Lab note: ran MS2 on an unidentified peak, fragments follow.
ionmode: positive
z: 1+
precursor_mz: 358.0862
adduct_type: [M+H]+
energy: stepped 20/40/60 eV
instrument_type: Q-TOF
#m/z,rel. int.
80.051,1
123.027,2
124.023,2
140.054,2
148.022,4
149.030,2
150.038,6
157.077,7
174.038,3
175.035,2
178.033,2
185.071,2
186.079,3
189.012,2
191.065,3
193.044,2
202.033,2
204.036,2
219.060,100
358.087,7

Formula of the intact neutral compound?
C17H15N3O4S
Resolved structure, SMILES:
Cc1ccc(-c2ccc(=O)n(CCOc3ccccc3[N+](=O)[O-])n2)s1
